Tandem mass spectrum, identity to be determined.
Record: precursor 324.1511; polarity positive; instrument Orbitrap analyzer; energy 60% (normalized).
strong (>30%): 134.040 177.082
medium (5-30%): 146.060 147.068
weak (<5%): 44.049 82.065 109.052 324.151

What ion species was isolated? [M+H]+. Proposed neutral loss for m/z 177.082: C9H9NO. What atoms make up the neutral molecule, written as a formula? C19H18FN3O. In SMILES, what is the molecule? C(#N)c1ccc(CN2CC3CC(C2)c2cccc(=O)n2C3)c(F)c1.
